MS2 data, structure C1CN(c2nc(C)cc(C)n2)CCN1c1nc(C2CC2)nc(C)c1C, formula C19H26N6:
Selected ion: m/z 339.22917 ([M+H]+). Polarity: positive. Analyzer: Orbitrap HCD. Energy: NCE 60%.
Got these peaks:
ions = [(68.04941,22),(82.06502,46),(106.06506,29),(123.09158,37),(125.07083,94),(147.09152,52),(150.10251,137),(161.09470,89),(163.12295,36),(164.11826,32),(174.10268,23),(176.11816,999),(190.13380,446)]
